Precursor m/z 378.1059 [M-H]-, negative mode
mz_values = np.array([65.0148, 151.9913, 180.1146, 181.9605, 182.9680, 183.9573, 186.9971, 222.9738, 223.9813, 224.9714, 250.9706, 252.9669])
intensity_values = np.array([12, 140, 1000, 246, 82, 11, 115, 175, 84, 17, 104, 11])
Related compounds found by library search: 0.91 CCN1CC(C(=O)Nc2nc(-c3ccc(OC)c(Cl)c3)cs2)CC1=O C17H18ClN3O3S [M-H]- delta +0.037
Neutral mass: 379.1121
Formula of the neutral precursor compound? C18H22ClN3O2S
Rings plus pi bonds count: 9
Give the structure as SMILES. COc1ccc(-c2csc(NC(=O)CCC3CCNCC3)n2)cc1Cl
Instrument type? Bruker timsTOF Pro 2
Energy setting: 60 eV
CCS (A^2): 201.6
